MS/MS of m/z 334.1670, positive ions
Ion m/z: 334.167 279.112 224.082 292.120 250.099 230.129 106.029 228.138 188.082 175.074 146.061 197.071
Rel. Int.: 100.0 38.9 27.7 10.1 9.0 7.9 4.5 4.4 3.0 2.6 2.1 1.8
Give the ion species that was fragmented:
[M+H]+
Possible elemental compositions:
C16H20FN5O2 (-1.1 ppm), C19H19N5O (+2.3 ppm), C9H25FN5O5P (+6.0 ppm), C10H22F3N5O4 (-8.0 ppm); 35 CHNOPSFCl formulas within 10 ppm
Formula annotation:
C19H19N5O
Q: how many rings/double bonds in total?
13
Molecular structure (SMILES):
O=C(Nc1ccc(-c2nnc3n2CCCCC3)cc1)c1cccnc1
Which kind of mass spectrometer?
Bruker timsTOF Pro 2
Collision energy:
40 eV
Collision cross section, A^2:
187.6
